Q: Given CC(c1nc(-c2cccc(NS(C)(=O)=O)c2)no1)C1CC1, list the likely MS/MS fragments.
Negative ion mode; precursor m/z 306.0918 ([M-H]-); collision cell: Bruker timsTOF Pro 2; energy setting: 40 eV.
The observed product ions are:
91.030 | 4.1 "C5H3N2-";
118.053 | 4.3;
130.041 | 15.6 "C7H4N3-";
131.049 | 9.8;
132.056 | 4.9 "C7H6N3-";
136.076 | 14.9;
137.072 | 100.0 "C7H9N2O-";
144.056 | 3.0 "C8H6N3-";
158.035 | 2.7 "C8H4N3O-";
208.019 | 3.4 "C8H6N3O2S-";
209.026 | 28.8;
227.106 | 4.8 "C13H13N3O-";
228.114 | 3.6 "C13H14N3O-";
306.090 | 2.4 "C14H16N3O3S-"
CCS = 181.2
